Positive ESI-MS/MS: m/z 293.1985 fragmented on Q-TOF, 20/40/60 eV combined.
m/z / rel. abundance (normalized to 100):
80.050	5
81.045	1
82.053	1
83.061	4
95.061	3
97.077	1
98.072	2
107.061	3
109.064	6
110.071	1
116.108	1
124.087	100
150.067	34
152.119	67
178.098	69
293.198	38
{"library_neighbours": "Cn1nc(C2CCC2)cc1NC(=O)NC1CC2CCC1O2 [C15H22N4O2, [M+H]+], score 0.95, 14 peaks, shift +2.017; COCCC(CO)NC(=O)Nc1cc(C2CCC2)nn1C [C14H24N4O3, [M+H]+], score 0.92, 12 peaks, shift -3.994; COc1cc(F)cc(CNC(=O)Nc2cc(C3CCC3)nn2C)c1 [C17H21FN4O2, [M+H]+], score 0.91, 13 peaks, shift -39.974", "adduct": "[M+H]+", "candidate_formulas": "C8H24N10S (+2.1 ppm), C15H24N4O2 (+4.4 ppm), C8H21FN10O (+9.7 ppm); 12 CHNOPSFCl formulas within 10 ppm", "formula": "C15H24N4O2", "fragments": "178.098 C9H12N3O+; 152.119 C8H14N3+; 150.067 C7H8N3O+; 124.087 C6H10N3+; 109.064 C7H9O+; 95.061 C5H7N2+; 83.061 C4H7N2+; 80.050 C5H6N+", "rdbe": "6", "groups": "urea; pyrazole", "smiles": "Cn1nc(C2CCC2)cc1NC(=O)NC1(C)CCOCC1", "name": "3-(3-cyclobutyl-1-methyl-1H-pyrazol-5-yl)-1-(4-methyloxan-4-yl)urea"}
